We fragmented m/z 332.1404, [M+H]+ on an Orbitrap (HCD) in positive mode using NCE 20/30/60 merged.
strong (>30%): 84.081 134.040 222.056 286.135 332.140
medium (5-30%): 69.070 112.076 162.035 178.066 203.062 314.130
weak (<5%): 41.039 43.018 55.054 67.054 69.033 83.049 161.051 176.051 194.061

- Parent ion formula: C17H19FN3O3+
- Peak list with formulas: 286.135 C16H17FN3O+, 134.040 C8H5FN+, 84.081 C5H10N+
- Which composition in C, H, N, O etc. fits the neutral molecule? C17H18FN3O3
- Functional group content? amide; lactam; benzene ring; aryl fluoride
- Structure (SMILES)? Cc1oc(-c2ccccc2F)nc1C(=O)NC1C(=O)NCCC1C
